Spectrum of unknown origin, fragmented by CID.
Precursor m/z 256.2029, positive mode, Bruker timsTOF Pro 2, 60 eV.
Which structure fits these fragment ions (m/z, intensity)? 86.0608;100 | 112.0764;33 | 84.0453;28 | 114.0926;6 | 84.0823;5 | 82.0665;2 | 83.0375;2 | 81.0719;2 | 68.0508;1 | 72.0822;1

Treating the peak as [M+H]+ leaves a neutral of 256.2029 - 1.0073 = 255.1956 Da.
Within 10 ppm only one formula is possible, C13H25N3O2, with an error of +3.7 ppm and RDBE 3.
Identify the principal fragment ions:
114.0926 C6H12NO+, loss of C7H14N2O
112.0764 C6H10NO+, loss of C7H16N2O
86.0608 C4H8NO+, loss of C9H18N2O
84.0823 C5H10N+, loss of C8H16N2O2
84.0453 C4H6NO+, loss of C9H20N2O
Output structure CCN1CC(NC(C)CC2COCCN2)CC1=O, formula C13H25N3O2.
